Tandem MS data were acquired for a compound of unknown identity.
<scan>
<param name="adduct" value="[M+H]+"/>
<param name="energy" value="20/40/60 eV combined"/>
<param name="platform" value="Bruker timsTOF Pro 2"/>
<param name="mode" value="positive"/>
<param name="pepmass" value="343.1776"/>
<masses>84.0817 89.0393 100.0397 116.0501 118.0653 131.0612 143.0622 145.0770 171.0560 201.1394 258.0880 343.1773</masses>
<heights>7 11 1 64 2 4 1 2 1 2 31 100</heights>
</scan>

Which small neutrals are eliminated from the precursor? C5H11N (piperidine) to 258.0880. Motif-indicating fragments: 84.0817 = tetrahydropyridinium (piperidine type). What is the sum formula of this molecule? C18H22N4O3. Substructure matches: tertiary amine; carbamate; benzene ring; piperidine. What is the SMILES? O=C1OCCN1Cc1nc(-c2cccc(CN3CCCCC3)c2)no1.
